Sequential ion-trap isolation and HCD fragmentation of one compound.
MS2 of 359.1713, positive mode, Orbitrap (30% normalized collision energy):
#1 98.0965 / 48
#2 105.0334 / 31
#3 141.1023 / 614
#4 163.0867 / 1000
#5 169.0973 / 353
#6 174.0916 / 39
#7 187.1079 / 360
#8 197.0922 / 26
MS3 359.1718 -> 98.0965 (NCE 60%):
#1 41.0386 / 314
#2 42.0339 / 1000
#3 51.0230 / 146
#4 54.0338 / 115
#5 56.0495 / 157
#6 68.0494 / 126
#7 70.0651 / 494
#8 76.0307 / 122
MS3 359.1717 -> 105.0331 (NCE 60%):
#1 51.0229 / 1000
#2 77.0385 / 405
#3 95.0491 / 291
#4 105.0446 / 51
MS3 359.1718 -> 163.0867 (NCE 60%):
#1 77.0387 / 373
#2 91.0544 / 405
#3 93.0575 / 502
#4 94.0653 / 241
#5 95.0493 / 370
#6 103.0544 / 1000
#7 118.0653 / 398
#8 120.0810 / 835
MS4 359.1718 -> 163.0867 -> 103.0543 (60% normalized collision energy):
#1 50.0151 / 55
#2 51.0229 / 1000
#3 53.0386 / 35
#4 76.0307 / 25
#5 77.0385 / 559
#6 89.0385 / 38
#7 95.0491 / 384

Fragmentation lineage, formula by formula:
C18H23N4O4+ -(C12H11N3O4)-> C6H12N+
C18H23N4O4+ -(C11H18N4O3)-> C7H5O+
C18H23N4O4+ -(C9H12N2O3)-> C9H11N2O+ -(CH4N2O)-> C8H7+
Q: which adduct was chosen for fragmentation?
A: [M+H]+
Q: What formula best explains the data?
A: C18H22N4O4
Q: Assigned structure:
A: CCC1(CC)NC(=O)N(CC(=O)Nc2ccc3c(c2)C(=O)NCC3)C1=O
